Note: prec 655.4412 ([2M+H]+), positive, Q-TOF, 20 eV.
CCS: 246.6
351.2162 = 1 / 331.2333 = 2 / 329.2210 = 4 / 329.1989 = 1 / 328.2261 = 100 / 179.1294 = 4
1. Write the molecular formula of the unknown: C17H25N7
2. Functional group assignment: tertiary amine, piperidine
3. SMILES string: c1cn(CC2CCCCN2Cc2nnc(C3CC3)n2C2CC2)nn1
